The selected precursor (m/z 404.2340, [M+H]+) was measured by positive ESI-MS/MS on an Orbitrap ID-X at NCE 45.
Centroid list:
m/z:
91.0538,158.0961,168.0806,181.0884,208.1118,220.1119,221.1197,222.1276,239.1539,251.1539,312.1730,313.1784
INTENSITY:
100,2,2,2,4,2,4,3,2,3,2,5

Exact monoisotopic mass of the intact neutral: 403.2260
MS2 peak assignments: 313.1784 C18H23N3O2+, 251.1539 C17H19N2+, 221.1197 C16H15N+, 208.1118 C15H14N+, 91.0538 C7H7+
Note: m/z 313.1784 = C18H23N3O2+
Determine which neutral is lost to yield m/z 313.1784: C7H7
Marker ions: 91.0538 = benzyl/tropylium
Formula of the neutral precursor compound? C25H29N3O2
double_bond_equivalents: 13
Which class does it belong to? Quinolines and derivatives / Indoloquinolines
What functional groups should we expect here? tertiary amine, carbamate, benzene ring, indole, piperidine
Inferred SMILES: C(NC(=O)OCc1ccccc1)C1CC2c3cccc4c3c(cn4C)CC2N(C)C1
Name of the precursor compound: metergoline
